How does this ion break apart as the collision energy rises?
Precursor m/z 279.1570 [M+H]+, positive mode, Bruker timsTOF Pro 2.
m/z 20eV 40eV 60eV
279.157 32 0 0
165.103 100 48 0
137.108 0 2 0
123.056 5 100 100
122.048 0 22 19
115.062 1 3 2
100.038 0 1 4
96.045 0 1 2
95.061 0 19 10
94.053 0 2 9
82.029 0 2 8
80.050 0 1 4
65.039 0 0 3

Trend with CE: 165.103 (C9H13N2O+) dominant early, 123.056 (C6H7N2O+) dominant late.
FRAGMENTS	165.103 C9H13N2O+; 123.056 C6H7N2O+; 95.061 C5H7N2+
FORMULA	C12H18N6O2
SMILES	CCCn1nc(C)c(C(=O)Nc2n[nH]c(OC)n2)c1C
